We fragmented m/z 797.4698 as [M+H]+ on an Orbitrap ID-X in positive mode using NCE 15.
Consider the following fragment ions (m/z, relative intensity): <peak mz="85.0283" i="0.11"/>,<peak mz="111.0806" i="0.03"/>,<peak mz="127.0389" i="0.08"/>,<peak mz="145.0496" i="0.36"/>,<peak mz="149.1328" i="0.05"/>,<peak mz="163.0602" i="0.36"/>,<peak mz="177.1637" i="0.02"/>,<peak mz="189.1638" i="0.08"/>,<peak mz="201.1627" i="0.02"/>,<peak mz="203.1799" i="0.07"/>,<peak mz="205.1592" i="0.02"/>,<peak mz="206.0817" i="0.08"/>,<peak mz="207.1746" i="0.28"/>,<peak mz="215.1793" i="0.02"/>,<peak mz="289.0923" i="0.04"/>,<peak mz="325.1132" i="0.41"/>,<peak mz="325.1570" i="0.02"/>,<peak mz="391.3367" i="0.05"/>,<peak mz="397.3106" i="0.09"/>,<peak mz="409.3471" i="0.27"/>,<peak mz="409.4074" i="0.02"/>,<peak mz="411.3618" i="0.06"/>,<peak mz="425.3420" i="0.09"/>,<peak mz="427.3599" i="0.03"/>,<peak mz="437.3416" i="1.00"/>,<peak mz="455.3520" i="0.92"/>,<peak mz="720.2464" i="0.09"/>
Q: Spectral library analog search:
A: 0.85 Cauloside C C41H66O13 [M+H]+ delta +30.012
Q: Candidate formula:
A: C42H68O14
Q: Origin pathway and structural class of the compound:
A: Terpenoids > Triterpenoids
Q: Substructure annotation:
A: carboxylic acid; alcohol; glycoside
Q: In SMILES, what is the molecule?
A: C1CC(OC2OC(CO)C(O)C(O)C2OC2OC(CO)C(O)C(O)C2O)C(C)(CO)C2CCC3(C)C(CC=C4C5CC(C)(C)CCC5(C(=O)O)CCC43C)C12C
Q: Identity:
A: (3beta,5xi,9xi)-3-{[2-O-(beta-D-Glucopyranosyl)-beta-D-glucopyranosyl]oxy}-23-hydroxyolean-12-en-28-oic acid
Q: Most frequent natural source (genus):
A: Hedera
